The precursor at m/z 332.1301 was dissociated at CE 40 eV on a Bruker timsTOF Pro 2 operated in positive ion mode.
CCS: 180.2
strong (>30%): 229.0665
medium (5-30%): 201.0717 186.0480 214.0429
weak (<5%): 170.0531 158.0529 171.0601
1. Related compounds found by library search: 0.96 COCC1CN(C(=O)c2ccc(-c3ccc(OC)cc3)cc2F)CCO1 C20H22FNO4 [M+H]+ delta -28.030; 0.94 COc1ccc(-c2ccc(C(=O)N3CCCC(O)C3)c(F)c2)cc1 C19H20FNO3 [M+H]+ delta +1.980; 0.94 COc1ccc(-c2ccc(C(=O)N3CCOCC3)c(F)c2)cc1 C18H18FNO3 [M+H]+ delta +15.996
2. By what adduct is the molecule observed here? [M+H]+
3. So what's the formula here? C18H18FNO4
4. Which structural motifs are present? ester; amide; methoxy; benzene ring; aryl fluoride
5. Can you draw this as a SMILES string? c1cc(OC)ccc1-c1ccc(C(=O)NCCC(=O)OC)c(F)c1
